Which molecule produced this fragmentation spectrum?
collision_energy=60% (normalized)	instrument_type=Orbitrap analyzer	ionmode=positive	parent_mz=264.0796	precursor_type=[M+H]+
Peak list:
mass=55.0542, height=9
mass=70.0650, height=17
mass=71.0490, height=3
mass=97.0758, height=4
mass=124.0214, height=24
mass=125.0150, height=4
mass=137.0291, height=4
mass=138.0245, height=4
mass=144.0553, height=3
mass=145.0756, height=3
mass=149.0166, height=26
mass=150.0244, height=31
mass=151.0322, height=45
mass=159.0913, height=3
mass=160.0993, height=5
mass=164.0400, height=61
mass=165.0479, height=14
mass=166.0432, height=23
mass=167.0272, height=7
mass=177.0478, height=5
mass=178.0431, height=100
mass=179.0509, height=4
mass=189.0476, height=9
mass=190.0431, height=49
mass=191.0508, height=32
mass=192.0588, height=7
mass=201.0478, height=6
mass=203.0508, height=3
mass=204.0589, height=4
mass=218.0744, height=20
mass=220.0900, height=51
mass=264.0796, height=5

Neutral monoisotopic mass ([M+H]+): 264.0796 - 1.0073 = 263.0723 Da
How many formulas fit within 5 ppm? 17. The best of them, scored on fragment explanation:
C11H15ClFNO3 -0.5 ppm, 83%
C12H13N3O2S -2.0 ppm, 99%
C9H11F2N3O4 +2.1 ppm, 44%
C6H12F3N3O5 -2.2 ppm, 62%
C7H13F4N3OS +3.0 ppm, 40%
Final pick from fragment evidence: C12H13N3O2S, at -2.0 ppm, RDBE 8.
Main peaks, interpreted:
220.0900 C11H14N3S+, loss of carbon dioxide (CO2)
191.0508 C9H9N3S+, loss of C3H5O2
190.0431 C9H8N3S+, loss of C3H6O2
178.0431 C8H8N3S+, loss of C4H6O2
151.0322 C7H7N2S+, loss of C5H7NO2
150.0244 C7H6N2S+, loss of C5H8NO2
149.0166 C7H5N2S+, loss of C5H9NO2
The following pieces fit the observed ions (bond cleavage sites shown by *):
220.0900 *C1CCCN1c1ncnc2sc(C)cc12
191.0508 *CCN(*)c1ncnc2sc(C)cc12
190.0431 *CCN(*)c1ncnc2sc(C)cc12
178.0431 *CN(*)c1ncnc2sc(C)cc12
The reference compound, Cc1cc2c(N3CCCC3C(=O)O)ncnc2s1, has the formula C12H13N3O2S.
